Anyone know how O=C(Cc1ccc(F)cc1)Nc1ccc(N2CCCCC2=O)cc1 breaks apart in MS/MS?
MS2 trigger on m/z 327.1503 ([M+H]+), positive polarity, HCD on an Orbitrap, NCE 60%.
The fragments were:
{"ms2": {"82.065": [78, "C5H8N+"], "107.060": [145, "C6H7N2+"], "108.068": [60, "C6H8N2+"], "109.045": [999, "C7H6F+"], "121.076": [85, "C7H9N2+"], "130.065": [98, "C9H8N+"], "134.084": [74, "C8H10N2+"], "135.091": [64, "C8H11N2+"], "147.091": [298, "C9H11N2+"], "163.123": [59, "C10H15N2+"], "191.118": [600, "C11H15N2O+"], "327.151": [67, "C19H20FN2O2+"]}}
